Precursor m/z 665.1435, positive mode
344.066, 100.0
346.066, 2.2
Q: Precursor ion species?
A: [2M+Na]+
Q: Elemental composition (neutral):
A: C16H16ClNO4
Q: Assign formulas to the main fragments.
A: 344.066 C16H16ClNNaO4+
Q: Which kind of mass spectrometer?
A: Bruker timsTOF Pro 2
Q: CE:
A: 20 eV
Q: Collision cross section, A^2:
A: 231.7
